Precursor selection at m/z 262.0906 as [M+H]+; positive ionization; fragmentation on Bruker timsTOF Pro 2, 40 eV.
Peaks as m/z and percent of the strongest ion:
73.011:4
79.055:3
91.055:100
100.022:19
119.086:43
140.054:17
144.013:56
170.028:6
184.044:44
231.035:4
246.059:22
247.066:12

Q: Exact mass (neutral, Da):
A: 261.0823
Q: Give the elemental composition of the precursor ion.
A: C14H16NO2S+
Q: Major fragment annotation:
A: 247.066 C13H13NO2S+; 246.059 C13H12NO2S+; 184.044 C8H10NO2S+; 170.028 C7H8NO2S+; 144.013 C5H6NO2S+; 140.054 C7H10NS+; 119.086 C9H11+; 100.022 C4H6NS+
Q: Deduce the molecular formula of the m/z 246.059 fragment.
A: C13H12NO2S+
Q: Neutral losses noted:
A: CH3 (a methyl radical) to 247.066; C6H6 (benzene) to 184.044
Q: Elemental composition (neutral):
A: C14H15NO2S
Q: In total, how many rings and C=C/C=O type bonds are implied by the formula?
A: 8
Q: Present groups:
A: carboxylic acid; benzene ring; thiazole
Q: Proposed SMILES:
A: Cc1nc(C(C)(C)c2ccccc2)sc1C(=O)O
